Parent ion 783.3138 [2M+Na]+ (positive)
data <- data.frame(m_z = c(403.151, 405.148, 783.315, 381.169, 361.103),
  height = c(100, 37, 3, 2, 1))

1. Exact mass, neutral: 380.1615
2. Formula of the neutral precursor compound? C18H25ClN4O3
3. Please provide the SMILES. CC(C)Oc1ncc(C(=O)NC(C)(C)c2noc(C(C)(C)C)n2)cc1Cl
4. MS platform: Bruker timsTOF Pro 2
5. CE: stepped 20/40/60 eV
6. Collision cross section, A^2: 280.2
